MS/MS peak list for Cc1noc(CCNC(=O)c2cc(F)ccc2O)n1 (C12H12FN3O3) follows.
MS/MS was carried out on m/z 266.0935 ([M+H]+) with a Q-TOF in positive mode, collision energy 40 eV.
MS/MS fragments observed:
<peaks>
(83.029; 173) C5H4F+
(99.056; 155) C4H7N2O+
(111.025; 216) C6H4FO+
(111.056; 201) C5H7N2O+
(139.020; 1000) C7H4FO2+
(156.047; 39) C7H7FNO2+
</peaks>
Collision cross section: 156.4
